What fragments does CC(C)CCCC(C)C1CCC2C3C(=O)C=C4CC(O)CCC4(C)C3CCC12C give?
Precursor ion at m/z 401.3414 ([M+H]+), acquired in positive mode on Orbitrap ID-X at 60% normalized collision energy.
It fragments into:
abundant (> 30 %): m/z 81.069 [C6H9+] 93.070 [C7H9+] 95.085 [C7H11+]
